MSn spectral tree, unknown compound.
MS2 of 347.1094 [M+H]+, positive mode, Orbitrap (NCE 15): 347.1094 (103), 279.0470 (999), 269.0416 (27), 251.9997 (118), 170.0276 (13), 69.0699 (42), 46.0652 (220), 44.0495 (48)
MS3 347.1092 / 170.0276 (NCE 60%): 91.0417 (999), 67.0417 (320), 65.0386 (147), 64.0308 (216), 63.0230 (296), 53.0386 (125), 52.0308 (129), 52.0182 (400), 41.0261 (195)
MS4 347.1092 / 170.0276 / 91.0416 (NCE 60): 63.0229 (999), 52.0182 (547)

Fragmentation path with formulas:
C14H23N2O4S2+, minus C7H15NO2S gives C7H8NO2S+
- Provide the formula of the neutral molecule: C14H22N2O4S2
- Elucidated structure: CN(C)S(=O)(=O)c1cc(S(C)(=O)=O)ccc1NCC1CCC1
